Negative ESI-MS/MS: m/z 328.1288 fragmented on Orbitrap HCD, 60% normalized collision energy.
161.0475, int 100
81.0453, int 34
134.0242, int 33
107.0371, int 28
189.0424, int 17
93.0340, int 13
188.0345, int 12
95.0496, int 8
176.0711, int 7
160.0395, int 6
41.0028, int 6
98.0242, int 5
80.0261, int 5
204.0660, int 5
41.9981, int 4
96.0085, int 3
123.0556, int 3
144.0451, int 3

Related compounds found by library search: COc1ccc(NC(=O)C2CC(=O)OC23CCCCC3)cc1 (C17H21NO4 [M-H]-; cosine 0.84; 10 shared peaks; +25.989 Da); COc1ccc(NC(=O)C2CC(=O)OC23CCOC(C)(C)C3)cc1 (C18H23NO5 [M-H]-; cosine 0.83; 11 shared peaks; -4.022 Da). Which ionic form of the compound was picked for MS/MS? [M-H]-. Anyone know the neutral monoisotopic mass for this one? 329.1376. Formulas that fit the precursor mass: C10H24FN5O2S2 (+1.6 ppm), C13H23F3NO3P (-2.1 ppm), C10H24N3O7P (+2.7 ppm), C17H19N3O4 (-4.5 ppm), C13H29ClNO2PS (+4.7 ppm); 24 CHNOPSFCl formulas within 5 ppm. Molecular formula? C17H19N3O4. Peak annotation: 189.0424 C10H7NO3-, 188.0345 C10H6NO3-, 161.0475 C9H7NO2-, 134.0242 C7H4NO2-, 107.0371 C6H5NO-, 95.0496 C6H7O-, 93.0340 C6H5O-, 81.0453 C4H5N2-. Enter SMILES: COc1ccc(NC(=O)CCC(=O)NN=Cc2ccc(C)o2)cc1.
